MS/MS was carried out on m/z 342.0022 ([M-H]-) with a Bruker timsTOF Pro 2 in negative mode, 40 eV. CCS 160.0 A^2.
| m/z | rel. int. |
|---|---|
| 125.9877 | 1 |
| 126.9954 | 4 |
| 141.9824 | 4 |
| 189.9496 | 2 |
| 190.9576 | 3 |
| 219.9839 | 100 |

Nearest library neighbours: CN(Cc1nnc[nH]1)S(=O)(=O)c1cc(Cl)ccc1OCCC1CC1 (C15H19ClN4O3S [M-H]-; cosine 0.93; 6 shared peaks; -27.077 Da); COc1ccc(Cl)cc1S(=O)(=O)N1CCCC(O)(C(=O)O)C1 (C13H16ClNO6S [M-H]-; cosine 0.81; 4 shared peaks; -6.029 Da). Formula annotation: C11H12ClF2NO5S. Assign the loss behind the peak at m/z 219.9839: C4H4F2O2. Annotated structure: CN(CCC(=O)O)S(=O)(=O)c1cc(Cl)ccc1OC(F)F. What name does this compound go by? 3-[N-methyl-5-chloro-2-(difluoromethoxy)benzenesulfonamido]propanoic acid.
